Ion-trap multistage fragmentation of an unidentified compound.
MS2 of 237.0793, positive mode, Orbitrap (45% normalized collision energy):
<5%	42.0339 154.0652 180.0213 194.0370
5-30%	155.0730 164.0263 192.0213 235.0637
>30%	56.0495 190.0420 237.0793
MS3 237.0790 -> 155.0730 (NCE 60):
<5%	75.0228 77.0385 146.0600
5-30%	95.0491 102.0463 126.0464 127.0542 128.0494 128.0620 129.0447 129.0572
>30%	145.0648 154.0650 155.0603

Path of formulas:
C12H14ClN2O+ -(CH5ClNO)-> C11H9N+
{"adduct": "[M+H]+", "formula": "C12H13ClN2O", "smiles": "c12ccc(Cl)cc1NC(=O)C21CCNCC1"}
